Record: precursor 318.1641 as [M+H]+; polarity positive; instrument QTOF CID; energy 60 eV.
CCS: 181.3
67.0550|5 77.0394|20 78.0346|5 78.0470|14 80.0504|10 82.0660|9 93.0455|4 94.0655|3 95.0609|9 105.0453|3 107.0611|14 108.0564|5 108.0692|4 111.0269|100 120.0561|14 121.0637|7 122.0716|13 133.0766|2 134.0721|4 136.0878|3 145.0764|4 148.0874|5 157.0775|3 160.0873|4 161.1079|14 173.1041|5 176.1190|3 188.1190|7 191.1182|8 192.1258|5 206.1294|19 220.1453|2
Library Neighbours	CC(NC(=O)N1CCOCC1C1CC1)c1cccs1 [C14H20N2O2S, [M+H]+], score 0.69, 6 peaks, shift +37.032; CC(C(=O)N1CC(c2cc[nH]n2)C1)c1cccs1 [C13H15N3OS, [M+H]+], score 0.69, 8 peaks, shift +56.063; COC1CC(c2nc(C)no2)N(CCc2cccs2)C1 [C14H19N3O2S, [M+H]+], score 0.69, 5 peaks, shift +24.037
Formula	C17H23N3OS
Groups	alcohol; pyridine; piperidine; thiophene
Smiles	Cc1ccc(CNc2ccc(N3CCC(CO)CC3)cn2)s1
